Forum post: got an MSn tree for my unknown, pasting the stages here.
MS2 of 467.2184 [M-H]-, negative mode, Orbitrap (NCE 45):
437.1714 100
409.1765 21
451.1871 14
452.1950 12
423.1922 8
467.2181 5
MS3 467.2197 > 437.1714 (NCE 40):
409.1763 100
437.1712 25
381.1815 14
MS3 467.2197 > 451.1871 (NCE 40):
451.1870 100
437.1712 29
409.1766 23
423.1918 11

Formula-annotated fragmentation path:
C27H27N6O2- -(C2H6)-> C25H21N6O2-
C27H27N6O2- -(CH4)-> C26H23N6O2-
1. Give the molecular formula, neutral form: C27H28N6O2
2. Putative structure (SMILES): COc1ccc(-c2nc3ccc(-c4nc5ccc(N6CCN(C)CC6)cc5[nH]4)cc3[nH]2)cc1OC
